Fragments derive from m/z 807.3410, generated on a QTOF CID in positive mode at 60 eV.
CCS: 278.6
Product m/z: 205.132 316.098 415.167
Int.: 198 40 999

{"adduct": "[2M+Na]+", "neutral_mass": "392.1770", "formula": "C20H28N2O4S", "precursor_ion": "C40H56N4NaO8S2+", "fragments": "316.098 C15H19NNaO3S+, 205.132 C10H18N2NaO+", "groups": "amide, sulfonamide, benzene ring", "name": "N-(cyclopropylmethyl)-1-(2,2-dimethyl-2,3-dihydro-1-benzofuran-7-sulfonamido)cyclopentane-1-carboxamide", "smiles": "CC1(C)Cc2cccc(S(=O)(=O)NC3(C(=O)NCC4CC4)CCCC3)c2O1"}
